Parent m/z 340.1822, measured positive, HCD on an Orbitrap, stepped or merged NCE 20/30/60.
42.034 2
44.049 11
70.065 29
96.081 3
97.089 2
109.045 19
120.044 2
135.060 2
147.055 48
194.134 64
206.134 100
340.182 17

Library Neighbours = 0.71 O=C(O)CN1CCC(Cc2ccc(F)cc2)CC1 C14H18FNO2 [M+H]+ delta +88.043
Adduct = [M+H]+
Formula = C20H22FN3O
Fragments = 206.134 C13H17FN+; 194.134 C12H17FN+; 147.055 C8H7N2O+; 109.045 C7H6F+; 70.065 C4H8N+
Class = Piperidines / Benzylpiperidines
Smiles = c1cccc(F)c1CC1CCN(Cc2nc3ccc(O)cc3[nH]2)CC1
